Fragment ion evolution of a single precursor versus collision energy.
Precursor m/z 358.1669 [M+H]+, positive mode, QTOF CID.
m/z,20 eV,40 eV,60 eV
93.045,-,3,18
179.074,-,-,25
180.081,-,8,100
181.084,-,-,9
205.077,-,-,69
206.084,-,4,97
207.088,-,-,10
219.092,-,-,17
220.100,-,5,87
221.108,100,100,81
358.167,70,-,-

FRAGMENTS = 221.108 C15H13N2+; 220.100 C15H12N2+; 219.092 C15H11N2+; 206.084 C14H10N2+; 205.077 C14H9N2+; 93.045 C5H5N2+
FORMULA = C21H19N5O
NAME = 2-methyl-N-[(1-methyl-1H-1,3-benzodiazol-2-yl)(phenyl)methyl]pyrimidine-4-carboxamide
SMILES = Cc1nccc(C(=O)NC(c2ccccc2)c2nc3ccccc3n2C)n1
